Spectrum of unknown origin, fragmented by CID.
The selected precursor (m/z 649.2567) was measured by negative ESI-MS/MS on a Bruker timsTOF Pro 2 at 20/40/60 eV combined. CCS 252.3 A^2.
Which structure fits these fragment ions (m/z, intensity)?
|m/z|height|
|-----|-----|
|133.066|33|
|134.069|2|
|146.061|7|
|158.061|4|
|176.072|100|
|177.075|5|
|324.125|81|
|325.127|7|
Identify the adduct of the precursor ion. [2M-H]-
State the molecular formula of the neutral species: C19H19NO4
Which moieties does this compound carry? carboxylic acid, amide, benzene ring
Give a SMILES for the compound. O=C(NCC(C(=O)O)c1ccccc1)C1COc2ccccc2C1
